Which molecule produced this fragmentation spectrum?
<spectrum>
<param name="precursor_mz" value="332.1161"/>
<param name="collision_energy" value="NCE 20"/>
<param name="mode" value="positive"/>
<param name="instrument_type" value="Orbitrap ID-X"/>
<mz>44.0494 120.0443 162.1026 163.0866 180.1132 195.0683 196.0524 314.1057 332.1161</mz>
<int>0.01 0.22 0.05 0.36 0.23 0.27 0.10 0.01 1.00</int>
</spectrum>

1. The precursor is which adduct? [M+H]+
2. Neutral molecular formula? C17H18ClN3O2
3. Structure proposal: Cc1ccc(C(=O)NCCNC(=O)Cc2ccc(Cl)cc2)cn1
